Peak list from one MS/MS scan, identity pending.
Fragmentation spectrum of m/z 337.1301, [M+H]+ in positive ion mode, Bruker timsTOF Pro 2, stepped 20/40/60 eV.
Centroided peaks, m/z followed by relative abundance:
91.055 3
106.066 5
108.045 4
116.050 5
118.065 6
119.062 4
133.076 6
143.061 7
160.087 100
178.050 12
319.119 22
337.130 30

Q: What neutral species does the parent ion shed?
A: H2O (water) to 319.119
Q: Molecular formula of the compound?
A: C18H16N4O3
Q: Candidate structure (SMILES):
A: c1cc(NC(=O)c2cc(NC(C)=O)ccc2O)nn1-c1ccccc1
